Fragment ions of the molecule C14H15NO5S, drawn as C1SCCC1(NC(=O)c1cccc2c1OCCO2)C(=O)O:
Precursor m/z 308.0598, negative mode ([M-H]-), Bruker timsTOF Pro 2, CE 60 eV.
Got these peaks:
135.0456 : 100 "C8H7O2-", 91.0186 : 42 "C6H3O-", 92.0264 : 38 "C6H4O-", 79.0184 : 15 "C5H3O-", 109.0295 : 12 "C6H5O2-", 107.0134 : 9 "C6H3O2-", 134.0371 : 4 "C8H6O2-", 108.0211 : 3 "C6H4O2-"
